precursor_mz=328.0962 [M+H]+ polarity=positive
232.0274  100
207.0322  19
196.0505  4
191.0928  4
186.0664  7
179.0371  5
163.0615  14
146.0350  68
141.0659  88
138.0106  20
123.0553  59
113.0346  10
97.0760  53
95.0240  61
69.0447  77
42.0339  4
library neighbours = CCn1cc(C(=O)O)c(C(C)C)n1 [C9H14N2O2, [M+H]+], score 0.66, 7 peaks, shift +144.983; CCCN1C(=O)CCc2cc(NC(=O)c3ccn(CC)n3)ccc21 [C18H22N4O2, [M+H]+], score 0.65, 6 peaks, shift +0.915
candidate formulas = C16H14ClN5O (+0.7 ppm), C12H15FN5O3P (-2.2 ppm), C8H12F3N7O4 (-4.2 ppm); 35 CHNOPSFCl formulas within 5 ppm
formula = C16H14ClN5O
fragments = 232.0274 C11H7ClN3O+, 196.0505 C11H6N3O+, 123.0553 C6H7N2O+, 97.0760 C5H9N2+, 95.0240 C4H3N2O+, 69.0447 C3H5N2+
smiles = CCn1ccc(C(=O)Nc2cnc(-c3cccc(Cl)c3)nc2)n1
instrument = Orbitrap ID-X
collision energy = NCE 60
